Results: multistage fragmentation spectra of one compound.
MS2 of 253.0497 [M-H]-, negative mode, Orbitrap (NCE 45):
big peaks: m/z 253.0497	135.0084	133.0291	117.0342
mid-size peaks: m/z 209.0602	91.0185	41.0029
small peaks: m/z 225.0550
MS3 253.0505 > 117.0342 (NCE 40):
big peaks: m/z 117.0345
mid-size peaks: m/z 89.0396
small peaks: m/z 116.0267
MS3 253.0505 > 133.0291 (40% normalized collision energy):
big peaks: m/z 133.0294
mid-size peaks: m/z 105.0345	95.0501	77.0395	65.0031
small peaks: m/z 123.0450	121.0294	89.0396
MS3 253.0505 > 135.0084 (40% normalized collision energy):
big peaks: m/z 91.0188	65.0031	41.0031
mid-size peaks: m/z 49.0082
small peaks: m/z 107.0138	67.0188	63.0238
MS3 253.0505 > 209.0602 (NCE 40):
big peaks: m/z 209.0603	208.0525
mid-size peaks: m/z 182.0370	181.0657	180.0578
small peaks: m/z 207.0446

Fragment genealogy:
C15H9O4- -(C7H4O3)-> C8H5O-
C15H9O4- -(C7H4O2)-> C8H5O2-
C15H9O4- -(CO2)-> C14H9O2-
formula: C15H10O4
name: 4',5-Dihydroxyflavone
smiles: O=c1cc(-c2ccc(O)cc2)oc2cccc(O)c12
